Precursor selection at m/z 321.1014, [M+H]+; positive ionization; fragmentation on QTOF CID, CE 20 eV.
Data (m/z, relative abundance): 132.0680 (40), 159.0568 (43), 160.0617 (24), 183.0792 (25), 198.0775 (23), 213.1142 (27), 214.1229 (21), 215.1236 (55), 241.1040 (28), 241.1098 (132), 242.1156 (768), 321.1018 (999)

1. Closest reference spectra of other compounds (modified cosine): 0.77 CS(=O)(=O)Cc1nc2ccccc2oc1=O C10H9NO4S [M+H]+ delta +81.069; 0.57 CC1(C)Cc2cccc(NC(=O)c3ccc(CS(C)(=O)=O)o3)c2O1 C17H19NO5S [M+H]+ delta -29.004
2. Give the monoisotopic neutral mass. 320.0943
3. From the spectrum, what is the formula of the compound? C14H16N4O3S
4. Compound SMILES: Cn1nccc1C(=O)Nc1cccc2c1CCN2S(C)(=O)=O
